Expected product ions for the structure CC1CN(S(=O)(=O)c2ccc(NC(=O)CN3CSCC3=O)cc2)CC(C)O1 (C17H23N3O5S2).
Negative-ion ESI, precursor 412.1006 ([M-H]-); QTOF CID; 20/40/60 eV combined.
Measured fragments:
72.9753=0.08 = C2HOS-, 102.0015=0.05 = C3H4NOS-, 107.0376=0.03, 118.0297=0.08 = C7H4NO-, 129.9968=0.09 = C4H4NO2S-, 155.0045=0.05 = C6H5NO2S-, 160.0642=0.09 = C9H8N2O-, 165.0247=0.02, 181.9920=0.12 = C7H4NO3S-, 234.0470=0.05, 269.0970=0.08 = C12H17N2O3S-, 338.1192=0.51 = C15H20N3O4S-, 343.0807=0.03 = C14H19N2O4S2-, 412.1009=1.00 = C17H22N3O5S2-
